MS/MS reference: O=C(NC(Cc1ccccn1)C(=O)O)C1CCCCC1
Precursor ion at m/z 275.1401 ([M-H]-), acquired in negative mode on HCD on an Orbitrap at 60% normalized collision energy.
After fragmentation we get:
41.998	761	CNO-
72.009	37	C2H2NO2-
92.051	675	C6H6N-
104.051	999	C7H6N-
122.061	83	C7H8NO-
126.093	808	C7H12NO-
148.041	262	C8H6NO2-
